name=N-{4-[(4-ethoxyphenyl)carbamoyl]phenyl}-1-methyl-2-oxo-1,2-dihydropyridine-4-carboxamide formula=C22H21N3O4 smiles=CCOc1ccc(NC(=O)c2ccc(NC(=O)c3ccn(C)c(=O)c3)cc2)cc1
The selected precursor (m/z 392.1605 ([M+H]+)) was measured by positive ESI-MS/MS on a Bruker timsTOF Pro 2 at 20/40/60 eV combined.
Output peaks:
dominant [>30%]: m/z 255.0772 [C14H11N2O3+]
intermediate [5-30%]: m/z 108.0450 [C6H6NO+] 121.0297 [C7H5O2+] 136.0400 [C7H6NO2+]
minor [<5%]: m/z 80.0502 [C5H6N+] 93.0340 [C6H5O+]
